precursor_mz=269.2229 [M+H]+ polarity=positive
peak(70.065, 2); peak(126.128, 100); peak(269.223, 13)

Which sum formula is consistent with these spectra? C15H28N2O2
Putative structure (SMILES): C1CN(C(=O)C(C)(C)N2CCCCC2)CC1CCO
Compound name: 1-[3-(2-hydroxyethyl)pyrrolidin-1-yl]-2-methyl-2-(piperidin-1-yl)propan-1-one
MS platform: Bruker timsTOF Pro 2
CE: stepped 20/40/60 eV
CCS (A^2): 165.1
